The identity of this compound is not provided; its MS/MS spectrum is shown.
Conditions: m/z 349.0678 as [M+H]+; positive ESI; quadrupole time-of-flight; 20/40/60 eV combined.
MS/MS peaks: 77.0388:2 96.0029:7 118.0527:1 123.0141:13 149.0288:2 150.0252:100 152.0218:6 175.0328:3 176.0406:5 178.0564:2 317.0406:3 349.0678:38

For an [M+H]+ ion, the uncharged species has mass 349.0678 - 1.0073 = 348.0605 Da.
Taking C16H16N2O3S2 from the 124 candidates at 10 ppm (+0.8 ppm error, RDBE 10).
Peak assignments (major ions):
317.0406 C15H13N2O2S2+, loss of methanol (CH4O)
176.0406 C9H8N2S+, loss of C7H9O3S
175.0328 C9H7N2S+, loss of C7H10O3S
150.0252 C7H6N2S+, loss of C9H11O3S
123.0141 C6H5NS+, loss of C10H12NO3S
96.0029 C5H4S+, loss of C11H13N2O3S
Product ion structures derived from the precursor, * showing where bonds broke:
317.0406 *CCN(c1nc2ccccc2s1)S(=O)(=O)c1ccccc1
176.0406 *CCN(*)c1nc2ccccc2s1
175.0328 *CCN(*)c1nc2ccccc2s1
150.0252 *N(*)c1nc2ccccc2s1
Record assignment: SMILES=c1cccc(S(=O)(=O)N(CCOC)c2nc3ccccc3s2)c1; formula=C16H16N2O3S2
